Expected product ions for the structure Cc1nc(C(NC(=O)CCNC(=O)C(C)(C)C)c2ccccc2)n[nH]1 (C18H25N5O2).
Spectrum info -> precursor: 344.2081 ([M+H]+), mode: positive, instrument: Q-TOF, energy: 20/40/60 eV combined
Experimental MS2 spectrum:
mass | 77.0398 | 103.0553 | 131.0613 | 156.1029 | 172.0881 | 189.1146 | 344.2091
INTENSITY | 4 | 3 | 22 | 6 | 100 | 2 | 11
